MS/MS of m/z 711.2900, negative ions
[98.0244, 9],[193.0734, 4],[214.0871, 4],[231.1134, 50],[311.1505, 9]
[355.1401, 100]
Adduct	[2M-H]-
Formula	C18H20N4O4
Fragments	231.1134 C13H15N2O2-; 214.0871 C13H12NO2-; 193.0734 C8H9N4O2-; 98.0244 C4H4NO2-
Smiles	CC(c1ccccc1)N1CC(C(=O)Nc2ccn(CC(=O)O)n2)CC1=O
Instrument	Bruker timsTOF Pro 2
Collision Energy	stepped 20/40/60 eV
Ccs	256.6
